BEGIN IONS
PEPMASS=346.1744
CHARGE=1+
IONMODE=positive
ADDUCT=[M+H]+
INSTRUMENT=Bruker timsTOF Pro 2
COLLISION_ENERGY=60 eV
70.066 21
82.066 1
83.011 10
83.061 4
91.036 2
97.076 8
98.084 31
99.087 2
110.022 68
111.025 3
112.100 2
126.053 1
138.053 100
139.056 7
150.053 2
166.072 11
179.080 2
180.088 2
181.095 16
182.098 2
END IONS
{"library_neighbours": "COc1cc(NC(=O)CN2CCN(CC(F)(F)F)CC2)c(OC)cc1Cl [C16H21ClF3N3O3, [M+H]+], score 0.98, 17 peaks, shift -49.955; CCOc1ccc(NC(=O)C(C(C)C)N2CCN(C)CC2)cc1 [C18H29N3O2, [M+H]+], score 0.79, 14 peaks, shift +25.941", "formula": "C16H22F3N3O2", "groups": "amide; methoxy; tertiary amine; benzene ring; piperazine; trifluoromethyl", "smiles": "COc1ccccc1NC(=O)CCN1CCN(CC(F)(F)F)CC1"}
